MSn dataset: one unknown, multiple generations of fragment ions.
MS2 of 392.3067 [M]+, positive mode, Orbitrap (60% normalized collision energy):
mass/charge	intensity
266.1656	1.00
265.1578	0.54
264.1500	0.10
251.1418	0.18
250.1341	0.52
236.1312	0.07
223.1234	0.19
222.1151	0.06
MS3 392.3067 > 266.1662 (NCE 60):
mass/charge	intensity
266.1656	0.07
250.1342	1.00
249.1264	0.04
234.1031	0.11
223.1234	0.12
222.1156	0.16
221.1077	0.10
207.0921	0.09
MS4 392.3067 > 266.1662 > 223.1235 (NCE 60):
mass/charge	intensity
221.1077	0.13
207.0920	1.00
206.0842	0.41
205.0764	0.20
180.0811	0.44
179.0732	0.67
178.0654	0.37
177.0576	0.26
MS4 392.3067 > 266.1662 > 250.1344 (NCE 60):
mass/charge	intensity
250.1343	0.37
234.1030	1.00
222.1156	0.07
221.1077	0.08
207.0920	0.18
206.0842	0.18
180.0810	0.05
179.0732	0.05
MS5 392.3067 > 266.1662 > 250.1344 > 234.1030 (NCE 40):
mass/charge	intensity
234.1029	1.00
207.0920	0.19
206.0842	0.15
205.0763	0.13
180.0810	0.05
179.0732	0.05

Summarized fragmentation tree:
C26H38N3+ -(C9H18)-> C17H20N3+ -(C2H5N)-> C15H15N2+
C26H38N3+ -(C9H18)-> C17H20N3+ -(CH4)-> C16H16N3+ -(CH4)-> C15H12N3+
{"formula": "C26H38N3+", "class": "Benzoquinolines", "smiles": "CCCCCCCCC[n+]1c2cc(N(C)C)ccc2cc2ccc(N(C)C)cc21"}
